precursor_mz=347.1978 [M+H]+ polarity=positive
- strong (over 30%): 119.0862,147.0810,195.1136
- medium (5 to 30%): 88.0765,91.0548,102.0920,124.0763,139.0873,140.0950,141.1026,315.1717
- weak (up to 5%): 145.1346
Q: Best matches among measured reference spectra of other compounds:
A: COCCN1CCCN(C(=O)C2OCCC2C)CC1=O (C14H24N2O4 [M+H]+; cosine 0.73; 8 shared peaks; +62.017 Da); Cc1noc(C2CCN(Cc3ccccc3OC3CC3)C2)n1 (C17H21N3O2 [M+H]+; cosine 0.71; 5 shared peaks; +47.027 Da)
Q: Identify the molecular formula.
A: C19H26N2O4
Q: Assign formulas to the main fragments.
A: 195.1136 C10H15N2O2+; 147.0810 C10H11O+; 141.1026 C7H13N2O+; 140.0950 C7H12N2O+; 139.0873 C7H11N2O+; 119.0862 C9H11+; 102.0920 C5H12NO+; 88.0765 C4H10NO+
Q: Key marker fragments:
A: 91.0548 = benzyl/tropylium
Q: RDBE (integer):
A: 8
Q: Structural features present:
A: amide; lactam; methoxy; benzene ring
Q: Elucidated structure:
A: COCCN1CCCN(C(=O)C2CCc3cc(C)ccc3O2)CC1=O
Q: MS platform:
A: Bruker timsTOF Pro 2
Q: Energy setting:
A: 40 eV
